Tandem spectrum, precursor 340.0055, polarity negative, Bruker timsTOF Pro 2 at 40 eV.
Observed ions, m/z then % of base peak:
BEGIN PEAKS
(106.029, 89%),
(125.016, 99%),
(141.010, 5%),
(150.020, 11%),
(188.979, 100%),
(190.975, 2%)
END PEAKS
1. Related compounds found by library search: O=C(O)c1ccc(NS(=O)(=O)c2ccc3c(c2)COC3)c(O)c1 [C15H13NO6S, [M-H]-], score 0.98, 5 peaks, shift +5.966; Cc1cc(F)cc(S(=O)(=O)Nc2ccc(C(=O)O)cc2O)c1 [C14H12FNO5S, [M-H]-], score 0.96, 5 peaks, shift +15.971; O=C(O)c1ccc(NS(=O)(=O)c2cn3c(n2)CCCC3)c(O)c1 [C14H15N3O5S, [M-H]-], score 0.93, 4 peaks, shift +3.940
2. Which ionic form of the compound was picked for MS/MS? [M-H]-
3. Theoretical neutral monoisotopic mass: 341.0125
4. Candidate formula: C14H12ClNO5S
5. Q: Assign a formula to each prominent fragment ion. 188.979 C7H6ClO2S-; 150.020 C7H4NO3-; 125.016 C7H6Cl-; 106.029 C6H4NO-
6. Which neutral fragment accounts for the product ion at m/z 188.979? C7H5NO3
7. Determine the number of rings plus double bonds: 9
8. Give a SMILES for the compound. Cc1ccc(Cl)cc1S(=O)(=O)Nc1ccc(C(=O)O)cc1O
